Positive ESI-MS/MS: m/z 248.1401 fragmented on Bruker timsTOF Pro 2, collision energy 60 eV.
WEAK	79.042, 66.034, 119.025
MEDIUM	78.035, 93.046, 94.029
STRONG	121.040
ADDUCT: [M+H]+
FORMULA: C13H17N3O2
SMILES: O=C(Nc1cccnc1)N1CCC2OCCC2C1
